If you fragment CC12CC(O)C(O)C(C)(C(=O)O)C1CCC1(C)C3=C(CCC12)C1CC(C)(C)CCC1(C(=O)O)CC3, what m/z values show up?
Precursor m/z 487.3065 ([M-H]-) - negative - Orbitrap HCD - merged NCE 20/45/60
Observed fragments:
75.0082  3
351.2675  3 (C25H35O-)
395.2574  9 (C26H35O3-)
411.2889  12 (C27H39O3-)
423.2886  9 (C28H39O3-)
441.2993  3 (C28H41O4-)
469.2946  4 (C29H41O5-)
487.3048  100 (C29H43O6-)
